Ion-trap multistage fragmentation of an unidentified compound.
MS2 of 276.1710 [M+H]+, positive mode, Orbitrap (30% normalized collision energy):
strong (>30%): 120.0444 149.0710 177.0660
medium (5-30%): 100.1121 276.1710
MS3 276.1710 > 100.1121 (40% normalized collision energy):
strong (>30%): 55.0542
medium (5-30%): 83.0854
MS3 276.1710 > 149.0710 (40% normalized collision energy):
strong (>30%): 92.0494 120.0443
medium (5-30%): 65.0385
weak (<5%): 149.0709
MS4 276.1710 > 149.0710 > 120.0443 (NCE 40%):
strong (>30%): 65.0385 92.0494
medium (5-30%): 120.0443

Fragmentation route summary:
C15H22N3O2+ -(C9H8N2O2)-> C6H14N+
C15H22N3O2+ -(C7H13NO)-> C8H9N2O+ -(CH3N)-> C7H6NO+
FORMULA	C15H21N3O2
SMILES	Cc1ncccc1C(=O)NCC(=O)NC1CCCCC1
